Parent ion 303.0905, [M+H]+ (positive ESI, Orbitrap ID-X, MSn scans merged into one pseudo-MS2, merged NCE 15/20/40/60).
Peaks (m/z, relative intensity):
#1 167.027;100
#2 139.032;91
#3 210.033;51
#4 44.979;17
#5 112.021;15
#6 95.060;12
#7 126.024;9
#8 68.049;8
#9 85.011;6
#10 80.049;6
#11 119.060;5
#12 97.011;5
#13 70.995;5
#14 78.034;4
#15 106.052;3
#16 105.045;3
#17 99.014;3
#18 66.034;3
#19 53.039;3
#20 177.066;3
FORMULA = C14H14N4O2S
SMILES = Cc1ccc(SCC(=O)NC(=O)Nc2ccccc2)nn1
NAME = N-{[(6-methyl-3-pyridazinyl)sulfanyl]acetyl}-N'-phenylurea
